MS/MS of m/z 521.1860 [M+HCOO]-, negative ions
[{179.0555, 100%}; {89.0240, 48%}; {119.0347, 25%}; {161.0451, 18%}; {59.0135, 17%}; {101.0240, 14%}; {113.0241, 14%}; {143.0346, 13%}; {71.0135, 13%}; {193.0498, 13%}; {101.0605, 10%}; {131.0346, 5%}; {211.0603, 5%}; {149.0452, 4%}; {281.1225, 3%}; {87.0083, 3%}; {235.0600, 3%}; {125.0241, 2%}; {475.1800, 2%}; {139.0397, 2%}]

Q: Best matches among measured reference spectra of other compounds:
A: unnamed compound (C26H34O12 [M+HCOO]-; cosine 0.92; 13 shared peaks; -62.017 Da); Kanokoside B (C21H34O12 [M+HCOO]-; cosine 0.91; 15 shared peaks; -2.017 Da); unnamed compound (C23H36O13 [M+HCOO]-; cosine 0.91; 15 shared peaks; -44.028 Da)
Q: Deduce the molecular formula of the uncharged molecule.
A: C21H32O12
Q: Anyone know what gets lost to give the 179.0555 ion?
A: C16H22O8
Q: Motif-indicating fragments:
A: 113.0241 = hexuronic-acid or hexose ring fragment; 59.0135 = acetate or sugar cross-ring ion
Q: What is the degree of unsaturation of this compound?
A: 6
Q: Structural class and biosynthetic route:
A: Terpenoids / Monoterpenoids / Iridoids monoterpenoids
Q: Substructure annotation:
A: ester, alcohol, glycoside, epoxide
Q: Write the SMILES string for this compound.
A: CC(C)CC(=O)OC1OC=C(COC2OC(CO)C(O)C(O)C2O)C2C3OC3C(O)(CO)C12
Q: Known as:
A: Kanokoside A
Q: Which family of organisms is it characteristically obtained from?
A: Caprifoliaceae
Q: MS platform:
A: Orbitrap ID-X
Q: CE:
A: NCE 20
